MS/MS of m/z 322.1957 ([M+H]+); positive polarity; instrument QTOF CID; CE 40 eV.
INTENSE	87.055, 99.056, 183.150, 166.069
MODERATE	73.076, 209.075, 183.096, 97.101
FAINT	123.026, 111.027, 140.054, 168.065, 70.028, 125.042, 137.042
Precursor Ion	C17H28N3OS+
Fragments	183.150 C10H19N2O+, 99.056 C4H7N2O+, 87.055 C3H7N2O+
Formula	C17H27N3OS
Rdbe	6
Groups	tertiary amine, urea, thiophene
Smiles	C(CN1CCc2sccc2C1)NC(=O)NC1CCC(C)CC1
